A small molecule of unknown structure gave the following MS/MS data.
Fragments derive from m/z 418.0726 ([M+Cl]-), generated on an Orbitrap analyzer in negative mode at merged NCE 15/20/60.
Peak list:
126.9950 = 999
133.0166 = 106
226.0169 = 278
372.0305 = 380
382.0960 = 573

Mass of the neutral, [M+Cl]- basis: 418.0726 - 34.9694 = 383.1032 Da
Formula: C20H18ClN3O3, -1.2 ppm, RDBE 13 (one of 68 candidates at 5 ppm).
Assign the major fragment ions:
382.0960 C20H17ClN3O3-, loss of hydrogen chloride (ClH)
126.9950 C6H4ClO-, loss of C14H14ClN3O2
Parts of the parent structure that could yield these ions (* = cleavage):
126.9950 *Oc1ccc(Cl)cc1
In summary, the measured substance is c1(-c2cccc(NC(=O)COc3ccc(Cl)cc3)c2)ccc(OCC)nn1, of composition C20H18ClN3O3.
